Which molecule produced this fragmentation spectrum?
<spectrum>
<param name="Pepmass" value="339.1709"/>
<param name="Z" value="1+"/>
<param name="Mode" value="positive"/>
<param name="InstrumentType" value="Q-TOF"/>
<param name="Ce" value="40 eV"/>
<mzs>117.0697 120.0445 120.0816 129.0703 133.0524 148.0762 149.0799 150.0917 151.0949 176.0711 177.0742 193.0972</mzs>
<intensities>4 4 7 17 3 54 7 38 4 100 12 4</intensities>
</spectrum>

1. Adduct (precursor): [M+H]+
2. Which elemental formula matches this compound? C20H22N2O3
3. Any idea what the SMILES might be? CN1CCOc2ccc(C(=O)NC3c4ccccc4CCC3O)cc21
